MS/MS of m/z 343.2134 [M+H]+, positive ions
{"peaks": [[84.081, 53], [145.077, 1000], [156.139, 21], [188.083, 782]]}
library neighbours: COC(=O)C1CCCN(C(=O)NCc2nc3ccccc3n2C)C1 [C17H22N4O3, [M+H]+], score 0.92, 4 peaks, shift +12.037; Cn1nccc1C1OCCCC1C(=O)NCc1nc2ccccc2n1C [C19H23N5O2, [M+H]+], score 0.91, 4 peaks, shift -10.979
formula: C19H26N4O2
name: 4-(cyclopropylmethoxy)-N-[(1-methyl-1H-1,3-benzodiazol-2-yl)methyl]piperidine-1-carboxamide
smiles: Cn1c(CNC(=O)N2CCC(OCC3CC3)CC2)nc2ccccc21
instrument: Bruker timsTOF Pro 2
collision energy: 40 eV
ccs: 192.6
